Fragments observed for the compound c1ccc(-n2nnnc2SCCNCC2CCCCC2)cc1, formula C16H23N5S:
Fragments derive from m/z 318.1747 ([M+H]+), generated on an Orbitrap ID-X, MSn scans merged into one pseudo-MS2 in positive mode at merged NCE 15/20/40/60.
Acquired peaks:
'44.049' '30' [C2H6N+]
'55.054' '34' [C4H7+]
'76.021' '4' [C2H6NS+]
'97.101' '10' [C7H13+]
'126.128' '33' [C8H16N+]
'140.143' '4' [C9H18N+]
'172.115' '100' [C9H18NS+]
'318.175' '16' [C16H24N5S+]
